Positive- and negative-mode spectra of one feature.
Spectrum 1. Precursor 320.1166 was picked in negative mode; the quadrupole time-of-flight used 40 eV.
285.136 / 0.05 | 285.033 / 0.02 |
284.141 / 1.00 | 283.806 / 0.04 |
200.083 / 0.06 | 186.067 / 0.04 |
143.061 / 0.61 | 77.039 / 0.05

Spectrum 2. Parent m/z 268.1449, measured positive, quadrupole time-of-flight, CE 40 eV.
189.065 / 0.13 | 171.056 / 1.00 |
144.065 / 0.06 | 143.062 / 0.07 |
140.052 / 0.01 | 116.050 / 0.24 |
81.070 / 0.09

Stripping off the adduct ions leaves 285.1472 from 320.1166 as [M+Cl]-; 285.1482 from 268.1449 as [M+H-H2O]+.
Formula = C16H19N3O2
Fragments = from the [M+H-H2O]+ precursor, 171.056 C10H7N2O+; 143.062 C9H7N2+; 81.070 C6H9+
Smiles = O=C(NCC1(O)CCCC1)c1c[nH]c(-c2ccccc2)n1
Name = N-[(1-hydroxycyclopentyl)methyl]-2-phenyl-1H-imidazole-4-carboxamide
